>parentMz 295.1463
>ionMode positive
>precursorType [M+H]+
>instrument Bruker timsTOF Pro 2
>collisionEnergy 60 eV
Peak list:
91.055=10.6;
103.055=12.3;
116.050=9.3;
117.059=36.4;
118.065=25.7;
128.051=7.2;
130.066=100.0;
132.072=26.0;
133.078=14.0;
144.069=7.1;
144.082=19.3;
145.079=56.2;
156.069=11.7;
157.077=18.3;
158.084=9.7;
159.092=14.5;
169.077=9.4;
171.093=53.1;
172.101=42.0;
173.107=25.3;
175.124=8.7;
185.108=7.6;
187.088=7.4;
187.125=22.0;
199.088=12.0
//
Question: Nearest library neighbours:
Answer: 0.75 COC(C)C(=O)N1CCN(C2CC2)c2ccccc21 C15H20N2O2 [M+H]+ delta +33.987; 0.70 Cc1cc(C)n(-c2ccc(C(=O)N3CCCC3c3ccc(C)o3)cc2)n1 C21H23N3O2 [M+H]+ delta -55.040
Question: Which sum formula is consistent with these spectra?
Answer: C15H19FN2O3
Question: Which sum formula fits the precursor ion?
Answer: C15H20FN2O3+
Question: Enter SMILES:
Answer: COCC(=O)N1CCc2c(NC(=O)C(C)(C)F)cccc21
